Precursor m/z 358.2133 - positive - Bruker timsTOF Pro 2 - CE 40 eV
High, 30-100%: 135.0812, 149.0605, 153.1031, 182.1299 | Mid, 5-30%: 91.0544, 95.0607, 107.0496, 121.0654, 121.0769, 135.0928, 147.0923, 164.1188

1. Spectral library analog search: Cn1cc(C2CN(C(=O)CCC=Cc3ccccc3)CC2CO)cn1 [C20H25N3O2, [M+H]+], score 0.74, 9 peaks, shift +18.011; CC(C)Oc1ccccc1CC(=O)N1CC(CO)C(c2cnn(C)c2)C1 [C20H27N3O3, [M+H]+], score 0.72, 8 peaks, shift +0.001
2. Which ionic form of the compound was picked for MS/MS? [M+H]+
3. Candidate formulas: C14H33Cl2N5O (-0.5 ppm), C20H27N3O3 (+2.2 ppm), C11H32N7O2PS (-4.4 ppm); 41 CHNOPSFCl formulas within 10 ppm
4. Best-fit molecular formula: C20H27N3O3
5. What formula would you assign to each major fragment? 182.1299 C9H16N3O+, 153.1031 C8H13N2O+, 149.0605 C9H9O2+, 135.0928 C8H11N2+, 135.0812 C9H11O+, 121.0654 C8H9O+, 107.0496 C7H7O+, 91.0544 C7H7+
6. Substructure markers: 91.0544 = benzyl/tropylium
7. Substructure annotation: amide; alcohol; benzene ring; pyrrolidine; pyrazole
8. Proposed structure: CCOc1ccccc1CCC(=O)N1CC(CO)C(c2cnn(C)c2)C1
